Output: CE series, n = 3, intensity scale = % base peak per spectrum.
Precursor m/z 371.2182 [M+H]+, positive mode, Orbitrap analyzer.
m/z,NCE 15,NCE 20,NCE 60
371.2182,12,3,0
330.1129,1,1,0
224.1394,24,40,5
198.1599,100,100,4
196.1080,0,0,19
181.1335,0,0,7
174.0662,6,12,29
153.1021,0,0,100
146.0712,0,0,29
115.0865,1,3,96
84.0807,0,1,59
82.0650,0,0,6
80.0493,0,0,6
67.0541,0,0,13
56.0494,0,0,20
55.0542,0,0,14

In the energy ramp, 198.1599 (C10H20N3O+) starts as the base peak and 153.1021 (C8H13N2O+) ends as it.
fragments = 224.1394 C11H18N3O2+, 198.1599 C10H20N3O+, 196.1080 C9H14N3O2+, 174.0662 C9H8N3O+, 153.1021 C8H13N2O+, 146.0712 C8H8N3+, 115.0865 C5H11N2O+, 84.0807 C5H10N+
formula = C19H26N6O2
smiles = CCN1CCN(C2CCN(C(=O)Nc3ccc(C)c4cn[nH]c34)CC2)C1=O
